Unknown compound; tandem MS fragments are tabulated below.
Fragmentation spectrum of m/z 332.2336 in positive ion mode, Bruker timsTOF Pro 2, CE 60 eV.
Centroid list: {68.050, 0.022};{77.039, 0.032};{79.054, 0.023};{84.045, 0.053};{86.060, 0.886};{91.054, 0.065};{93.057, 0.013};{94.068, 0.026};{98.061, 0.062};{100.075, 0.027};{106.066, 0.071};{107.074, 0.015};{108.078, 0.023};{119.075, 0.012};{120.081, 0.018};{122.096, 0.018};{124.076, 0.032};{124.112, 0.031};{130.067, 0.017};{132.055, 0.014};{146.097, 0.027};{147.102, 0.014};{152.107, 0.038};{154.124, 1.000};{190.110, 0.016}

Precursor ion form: [M+H]+
Molecular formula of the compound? C19H29N3O2
Output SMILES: CN(C)Cc1cccc(NC(=O)C2COCCN2CC2CCC2)c1
